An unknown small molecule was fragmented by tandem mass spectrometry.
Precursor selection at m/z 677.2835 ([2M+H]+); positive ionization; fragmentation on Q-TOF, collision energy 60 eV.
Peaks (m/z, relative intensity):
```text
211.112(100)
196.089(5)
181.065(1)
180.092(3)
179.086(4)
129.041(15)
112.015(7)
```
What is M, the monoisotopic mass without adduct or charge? 338.1379
Q: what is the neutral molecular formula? C18H18N4O3
What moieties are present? amide; methoxy; benzene ring
SMILES: COc1ccccc1-c1ccc(C(C)NC(=O)c2nc(=O)[nH][nH]2)cc1
